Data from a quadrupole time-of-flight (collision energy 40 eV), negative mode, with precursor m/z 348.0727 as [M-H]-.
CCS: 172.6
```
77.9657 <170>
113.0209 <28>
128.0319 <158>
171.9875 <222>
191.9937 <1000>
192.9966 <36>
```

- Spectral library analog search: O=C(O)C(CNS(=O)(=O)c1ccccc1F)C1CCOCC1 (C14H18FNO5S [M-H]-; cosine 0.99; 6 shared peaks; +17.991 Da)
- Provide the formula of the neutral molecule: C14H17F2NO5S
- Major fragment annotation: 191.9937 C6H4F2NO2S-; 171.9875 C6H3FNO2S-; 77.9657 NO2S-
- Resolved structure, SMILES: O=C(O)C(CNS(=O)(=O)c1cccc(F)c1F)C1CCOCC1
